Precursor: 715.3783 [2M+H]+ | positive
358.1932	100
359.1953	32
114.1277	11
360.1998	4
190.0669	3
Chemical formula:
C20H24FN3O2
Elemental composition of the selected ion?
C40H49F2N6O4+
Main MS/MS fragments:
114.1277 C7H16N+
What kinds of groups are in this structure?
urea, benzene ring, pyridine, aryl fluoride
Identify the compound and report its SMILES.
CC1CCCN(C(=O)NCc2ccc(Oc3cccnc3)c(F)c2)CC1
Which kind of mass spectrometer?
Bruker timsTOF Pro 2
Collision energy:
40 eV
Collision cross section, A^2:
256.2
